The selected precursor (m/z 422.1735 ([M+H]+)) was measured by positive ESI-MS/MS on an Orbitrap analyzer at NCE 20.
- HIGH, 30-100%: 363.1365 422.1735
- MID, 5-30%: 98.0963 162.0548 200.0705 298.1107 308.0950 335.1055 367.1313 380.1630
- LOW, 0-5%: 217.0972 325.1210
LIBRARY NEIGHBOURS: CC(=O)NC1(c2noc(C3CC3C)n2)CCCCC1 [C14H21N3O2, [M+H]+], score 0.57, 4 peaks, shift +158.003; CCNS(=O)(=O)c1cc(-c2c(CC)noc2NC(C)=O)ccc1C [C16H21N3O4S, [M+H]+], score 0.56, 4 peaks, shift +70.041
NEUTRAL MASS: 421.1671
CANDIDATE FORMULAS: C13H21F6N7O2 (+0.3 ppm), C20H27N3O5S (-2.2 ppm), C14H32ClN3O7S (+3.0 ppm), C15H31Cl2F2N5S (+4.0 ppm); 75 CHNOPSFCl formulas within 5 ppm
FORMULA: C20H27N3O5S
FRAGMENTS: 380.1630 C18H26N3O4S+, 363.1365 C18H23N2O4S+, 335.1055 C16H19N2O4S+, 200.0705 C12H10NO2+, 98.0963 C6H12N+
NEUTRAL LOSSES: C2H2O (ketene) to 380.1630
SMILES: CCc1noc(NC(C)=O)c1-c1ccc(OC)c(S(=O)(=O)N2CCC(C)CC2)c1
NAME: N-(3-ETHYL-4-{4-METHOXY-3-[(4-METHYLPIPERIDIN-1-YL)SULFONYL]PHENYL}-1,2-OXAZOL-5-YL)ACETAMIDE
